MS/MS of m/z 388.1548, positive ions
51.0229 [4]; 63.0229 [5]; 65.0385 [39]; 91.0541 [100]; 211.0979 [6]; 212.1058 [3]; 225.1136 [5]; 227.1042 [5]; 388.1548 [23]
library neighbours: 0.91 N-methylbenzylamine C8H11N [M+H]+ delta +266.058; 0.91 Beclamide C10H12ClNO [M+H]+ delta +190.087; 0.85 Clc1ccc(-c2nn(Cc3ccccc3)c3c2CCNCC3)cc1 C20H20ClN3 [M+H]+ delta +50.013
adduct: [M+H]+
formula: C17H21N7O2S
fragments: 227.1042 C11H11N6+; 91.0541 C7H7+; 51.0229 C4H3+
rdbe: 11
smiles: C1CN(S(=O)(=O)CC)CCN1c1ncnc2c1nnn2Cc1ccccc1
name: 1-{3-BENZYL-3H-[1,2,3]TRIAZOLO[4,5-D]PYRIMIDIN-7-YL}-4-(ETHANESULFONYL)PIPERAZINE
instrument: Orbitrap ID-X, MSn scans merged into one pseudo-MS2
collision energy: stepped or merged NCE 20/40/45/60
